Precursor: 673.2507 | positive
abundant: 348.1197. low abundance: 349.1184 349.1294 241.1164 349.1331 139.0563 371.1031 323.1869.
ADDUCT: [2M+Na]+
FORMULA: C19H19NO4
FRAGMENTS: 348.1197 C19H19NNaO4+
RDBE: 11
SMILES: O=C(O)c1ccc(CNC(=O)C2CC23CCCc2ccccc23)o1
INSTRUMENT: Bruker timsTOF Pro 2
COLLISION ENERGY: 20 eV
CCS: 249.3
